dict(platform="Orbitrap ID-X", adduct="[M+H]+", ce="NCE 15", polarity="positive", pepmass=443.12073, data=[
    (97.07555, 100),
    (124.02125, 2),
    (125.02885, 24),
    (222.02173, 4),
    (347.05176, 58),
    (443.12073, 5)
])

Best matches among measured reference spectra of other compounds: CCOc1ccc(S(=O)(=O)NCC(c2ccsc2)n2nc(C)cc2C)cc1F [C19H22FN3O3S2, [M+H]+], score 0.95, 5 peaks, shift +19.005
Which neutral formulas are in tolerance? C21H22N4O3S2 (+0.3 ppm), C18H23N2O9P (-1.5 ppm), C14H26ClF3N2O6S (-4.0 ppm), C19H19N6O5P (-4.5 ppm), C19H24F5O2PS (-4.6 ppm); 156 CHNOPSFCl formulas within 5 ppm
What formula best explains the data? C21H22N4O3S2
MS2 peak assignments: 347.05176 C16H15N2O3S2+; 222.02173 C10H8NO3S+; 125.02885 C6H7NS+; 97.07555 C5H9N2+
Structure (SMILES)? Cc1cc(C)n(C(CNS(=O)(=O)c2ccc(-c3coc(C)n3)cc2)c2cccs2)n1
